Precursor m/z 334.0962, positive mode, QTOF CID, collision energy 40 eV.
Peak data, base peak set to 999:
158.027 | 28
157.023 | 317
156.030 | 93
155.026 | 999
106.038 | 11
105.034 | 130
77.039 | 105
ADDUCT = [M+H]+
CANDIDATE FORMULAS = C9H15F4N5O2S (+2.0 ppm), C16H16ClN3O3 (+2.7 ppm), C17H11N5O3 (+8.2 ppm); 75 CHNOPSFCl formulas within 10 ppm
FORMULA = C16H16ClN3O3
SMILES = COc1ccc(CNC(=O)c2cc(=O)[nH]c(C3CC3)n2)cc1Cl
